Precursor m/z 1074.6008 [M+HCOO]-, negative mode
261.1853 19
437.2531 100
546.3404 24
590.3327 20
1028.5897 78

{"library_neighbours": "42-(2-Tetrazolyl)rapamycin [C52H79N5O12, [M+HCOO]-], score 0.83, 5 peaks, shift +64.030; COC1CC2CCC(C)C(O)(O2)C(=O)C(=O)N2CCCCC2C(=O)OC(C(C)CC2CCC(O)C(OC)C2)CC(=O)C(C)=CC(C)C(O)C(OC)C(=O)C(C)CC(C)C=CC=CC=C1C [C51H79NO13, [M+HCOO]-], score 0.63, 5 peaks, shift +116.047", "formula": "C56H87NO16", "class": "Macrolide lactams", "name": "Temsirolimus", "smiles": "COC1CC2CCC(C)C(O)(O2)C(=O)C(=O)N2CCCCC2C(=O)OC(C(C)CC2CCC(OC(=O)C(C)(CO)CO)C(OC)C2)CC(=O)C(C)C=C(C)C(O)C(OC)C(=O)C(C)CC(C)C=CC=CC=C1C", "instrument": "Orbitrap ID-X", "collision_energy": "NCE 15"}
